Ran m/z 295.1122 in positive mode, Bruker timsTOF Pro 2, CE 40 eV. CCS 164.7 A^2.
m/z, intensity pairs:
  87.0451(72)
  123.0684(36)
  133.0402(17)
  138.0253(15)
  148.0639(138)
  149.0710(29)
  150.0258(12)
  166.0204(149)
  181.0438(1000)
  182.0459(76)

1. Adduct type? [M+H]+
2. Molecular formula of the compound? C14H18N2O3S
3. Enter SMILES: COc1ccc2nc(SCCC3OCCCO3)[nH]c2c1
